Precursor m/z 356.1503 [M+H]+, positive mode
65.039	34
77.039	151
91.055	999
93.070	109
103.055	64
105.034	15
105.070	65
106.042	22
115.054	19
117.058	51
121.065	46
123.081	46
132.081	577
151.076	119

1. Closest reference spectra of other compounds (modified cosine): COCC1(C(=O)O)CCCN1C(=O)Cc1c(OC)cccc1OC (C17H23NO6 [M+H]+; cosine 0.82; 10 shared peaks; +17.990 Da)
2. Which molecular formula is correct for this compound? C20H21NO5
3. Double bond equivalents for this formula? 11
4. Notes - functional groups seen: carboxylic acid, amide, methoxy, benzene ring
5. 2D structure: COc1cccc(OC)c1CC(=O)N1CCc2ccccc2C1C(=O)O
6. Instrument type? Bruker timsTOF Pro 2
7. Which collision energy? 60 eV
8. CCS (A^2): 180.2
